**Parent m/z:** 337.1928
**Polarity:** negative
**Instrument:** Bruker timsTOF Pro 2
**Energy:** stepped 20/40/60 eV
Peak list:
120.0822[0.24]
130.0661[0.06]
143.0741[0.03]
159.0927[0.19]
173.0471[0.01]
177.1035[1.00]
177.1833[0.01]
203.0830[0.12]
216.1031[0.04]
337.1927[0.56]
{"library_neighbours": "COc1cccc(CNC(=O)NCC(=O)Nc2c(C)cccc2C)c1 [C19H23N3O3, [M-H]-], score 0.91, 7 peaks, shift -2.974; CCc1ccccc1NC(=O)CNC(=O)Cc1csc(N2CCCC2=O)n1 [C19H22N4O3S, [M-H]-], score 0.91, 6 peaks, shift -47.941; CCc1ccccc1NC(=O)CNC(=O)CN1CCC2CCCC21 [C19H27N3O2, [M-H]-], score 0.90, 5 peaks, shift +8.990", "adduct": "[M-H]-", "candidate_formulas": "C12H28FN6O2P (+1.6 ppm), C21H26N2O2 (+1.9 ppm), C19H31O3P (-3.0 ppm), C14H23FN8O (+6.5 ppm), C14H31N2O5P (+8.9 ppm); 30 CHNOPSFCl formulas within 10 ppm", "formula": "C21H26N2O2", "fragments": "177.1035 C10H13N2O-; 159.0927 C10H11N2-; 120.0822 C8H10N-", "smiles": "c1ccc(C(CCC)C(=O)NCC(=O)Nc2c(C)cccc2C)cc1"}
